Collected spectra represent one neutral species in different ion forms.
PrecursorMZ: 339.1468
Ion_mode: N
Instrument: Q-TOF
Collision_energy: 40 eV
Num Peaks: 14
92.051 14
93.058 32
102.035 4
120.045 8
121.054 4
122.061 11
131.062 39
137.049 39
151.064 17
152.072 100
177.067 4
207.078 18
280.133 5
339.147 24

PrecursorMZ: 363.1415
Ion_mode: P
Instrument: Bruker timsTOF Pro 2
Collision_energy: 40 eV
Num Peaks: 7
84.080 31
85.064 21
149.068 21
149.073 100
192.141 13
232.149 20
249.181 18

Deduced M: 340.1541 from 339.1468 as [M-H]-, 340.1523 from 363.1415 as [M+Na]+.
FORMULA	C18H20N4O3
FRAGMENTS	from the [M+Na]+ precursor, 149.073 C8H9N2O+
SMILES	COC(=O)c1c(C)[nH]c(C(=O)NCc2nc3ccccc3n2C)c1C
